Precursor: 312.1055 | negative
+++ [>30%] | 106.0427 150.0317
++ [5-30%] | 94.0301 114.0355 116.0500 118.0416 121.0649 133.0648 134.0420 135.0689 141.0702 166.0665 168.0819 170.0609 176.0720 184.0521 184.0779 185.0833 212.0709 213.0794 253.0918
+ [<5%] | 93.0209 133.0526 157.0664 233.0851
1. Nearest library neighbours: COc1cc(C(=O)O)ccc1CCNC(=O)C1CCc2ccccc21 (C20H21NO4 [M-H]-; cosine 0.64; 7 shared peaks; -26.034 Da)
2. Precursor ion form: [M-H]-
3. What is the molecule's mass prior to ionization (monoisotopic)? 313.1126
4. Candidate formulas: C15H17F2NO4 (+0.7 ppm), C12H22Cl2FN3O (+1.2 ppm), C13H19F4NOS (+1.4 ppm); 40 CHNOPSFCl formulas within 10 ppm
5. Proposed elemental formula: C15H17F2NO4
6. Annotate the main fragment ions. 253.0918 C13H13F2NO2-; 176.0720 C10H10NO2-; 150.0317 C8H6O3-; 135.0689 C8H9NO-; 121.0649 C8H9O-; 114.0355 C5H5FNO-; 106.0427 C7H6O-; 94.0301 C5H4NO-
7. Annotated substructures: carboxylic acid, amide, methoxy, benzene ring
8. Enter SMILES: COc1cc(C(=O)O)ccc1CCNC(=O)C1C(C)C1(F)F
9. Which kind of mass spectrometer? Bruker timsTOF Pro 2
10. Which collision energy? 40 eV
11. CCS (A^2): 176.5
